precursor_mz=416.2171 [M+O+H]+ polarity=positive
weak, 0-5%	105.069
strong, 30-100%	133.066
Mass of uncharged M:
399.2158
Possible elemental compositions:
C14H33N5O6S (-0.6 ppm), C22H29N3O4 (-2.2 ppm), C17H35ClFN3O2S (+6.6 ppm), C23H27F2N3O (+6.7 ppm), C12H27F6N7O (-8.1 ppm); 65 CHNOPSFCl formulas within 10 ppm
Which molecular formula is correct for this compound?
C22H29N3O4
Structure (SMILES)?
CCOC1(c2nc(C3CCCO3)no2)CCN(Cc2ccc3c(c2)CCO3)CC1
MS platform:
Bruker timsTOF Pro 2
CE:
stepped 20/40/60 eV
CCS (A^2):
209.5
